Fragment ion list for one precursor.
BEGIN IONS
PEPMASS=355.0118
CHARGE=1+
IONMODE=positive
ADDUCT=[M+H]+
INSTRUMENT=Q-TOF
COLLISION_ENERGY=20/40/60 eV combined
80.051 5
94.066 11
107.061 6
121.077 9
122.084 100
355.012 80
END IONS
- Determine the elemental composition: C14H15BrN2O2S
- What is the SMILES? Cc1ccc(S(=O)(=O)Nc2c(C)ccnc2C)c(Br)c1
- Compound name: 2-bromo-N-(2,4-dimethylpyridin-3-yl)-4-methylbenzene-1-sulfonamide
